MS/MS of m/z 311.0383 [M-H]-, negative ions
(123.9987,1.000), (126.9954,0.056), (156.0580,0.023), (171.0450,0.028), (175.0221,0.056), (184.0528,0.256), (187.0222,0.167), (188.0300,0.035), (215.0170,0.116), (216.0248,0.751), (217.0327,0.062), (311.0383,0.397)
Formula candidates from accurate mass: C17H12O4S (-0.2 ppm), C18H5FN4O (+2.7 ppm), C9H17Cl2F3N2S (+4.5 ppm); 46 CHNOPSFCl formulas within 5 ppm
Proposed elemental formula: C17H12O4S
SMILES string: O=C(Oc1ccc(Sc2ccc(O)cc2)cc1)c1ccco1
Which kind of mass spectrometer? Orbitrap ID-X, MSn scans merged into one pseudo-MS2
Energy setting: NCE 20/40/45/60 merged
